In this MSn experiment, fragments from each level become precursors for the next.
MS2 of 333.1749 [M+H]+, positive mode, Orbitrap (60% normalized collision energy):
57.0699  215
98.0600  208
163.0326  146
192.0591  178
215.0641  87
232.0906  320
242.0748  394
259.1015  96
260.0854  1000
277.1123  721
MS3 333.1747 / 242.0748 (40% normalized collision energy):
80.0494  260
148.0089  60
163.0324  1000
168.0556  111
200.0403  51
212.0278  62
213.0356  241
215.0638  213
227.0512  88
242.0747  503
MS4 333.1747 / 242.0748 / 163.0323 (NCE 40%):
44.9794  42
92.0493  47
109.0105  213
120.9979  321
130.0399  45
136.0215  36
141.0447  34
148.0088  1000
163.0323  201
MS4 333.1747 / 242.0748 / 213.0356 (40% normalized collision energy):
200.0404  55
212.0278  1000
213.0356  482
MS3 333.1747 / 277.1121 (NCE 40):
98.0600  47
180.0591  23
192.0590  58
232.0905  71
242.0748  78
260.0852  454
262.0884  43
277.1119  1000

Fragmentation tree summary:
C17H25N4OS+, minus C4H13NO gives C13H12N3S+, minus C5H5N gives C8H7N2S+
C17H25N4OS+, minus C4H13NO gives C13H12N3S+, minus C2H5 gives C11H7N3S+
C17H25N4OS+, minus C4H8 gives C13H17N4OS+
Formula: C17H24N4OS
Smiles: CCc1cc2c(N3CCC(C(=O)NC(C)(C)C)C3)ncnc2s1
